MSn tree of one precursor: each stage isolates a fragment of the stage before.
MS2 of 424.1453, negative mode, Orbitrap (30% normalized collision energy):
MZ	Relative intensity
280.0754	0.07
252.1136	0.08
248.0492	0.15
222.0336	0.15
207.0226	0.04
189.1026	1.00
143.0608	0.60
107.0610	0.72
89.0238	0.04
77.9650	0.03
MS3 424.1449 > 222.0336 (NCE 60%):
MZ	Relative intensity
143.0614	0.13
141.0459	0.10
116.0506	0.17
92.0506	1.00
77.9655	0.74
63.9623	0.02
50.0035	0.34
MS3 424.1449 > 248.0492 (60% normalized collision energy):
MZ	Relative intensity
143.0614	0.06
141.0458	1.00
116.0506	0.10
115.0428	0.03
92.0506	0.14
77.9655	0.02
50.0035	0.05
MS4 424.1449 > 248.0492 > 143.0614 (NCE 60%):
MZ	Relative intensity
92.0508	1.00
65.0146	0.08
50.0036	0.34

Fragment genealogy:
C21H22N5O3S- -(C12H14N2O)-> C9H8N3O2S-
C21H22N5O3S- -(C10H12N2O)-> C11H10N3O2S- -(C2H3NO2S)-> C9H7N2-
1. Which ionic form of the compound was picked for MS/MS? [M-H]-
2. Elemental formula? C21H23N5O3S
3. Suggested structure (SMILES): Cc1ccc(NC(=O)C2CCCN(S(=O)(=O)c3cnn(-c4ccccc4)c3)C2)nc1
